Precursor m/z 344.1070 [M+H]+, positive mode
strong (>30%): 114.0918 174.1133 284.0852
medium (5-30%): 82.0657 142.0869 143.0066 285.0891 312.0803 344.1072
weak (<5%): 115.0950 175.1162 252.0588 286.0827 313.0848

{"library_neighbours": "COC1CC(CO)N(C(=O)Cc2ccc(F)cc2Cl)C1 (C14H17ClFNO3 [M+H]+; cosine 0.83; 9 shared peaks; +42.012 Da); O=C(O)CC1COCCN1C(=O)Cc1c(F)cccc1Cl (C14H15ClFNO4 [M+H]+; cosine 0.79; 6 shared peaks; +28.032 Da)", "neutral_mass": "343.0987", "candidate_formulas": "C16H19ClFNO4 (+3.1 ppm), C11H22ClN3O5S (+8.3 ppm), C15H16F3N3OS (+9.1 ppm); 77 CHNOPSFCl formulas within 10 ppm", "formula": "C16H19ClFNO4", "fragments": "312.0803 C15H16ClFNO3+; 284.0852 C14H16ClFNO2+; 174.1133 C8H16NO3+; 143.0066 C7H5ClF+; 142.0869 C7H12NO2+; 114.0918 C6H12NO+; 82.0657 C5H8N+", "groups": "ester, amide, methoxy, benzene ring, piperidine, aryl fluoride, aryl chloride", "smiles": "O(C)C1CCN(C(=O)Cc2c(F)cccc2Cl)C(C(=O)OC)C1", "instrument": "Bruker timsTOF Pro 2", "collision_energy": "20 eV", "ccs": "170.7"}
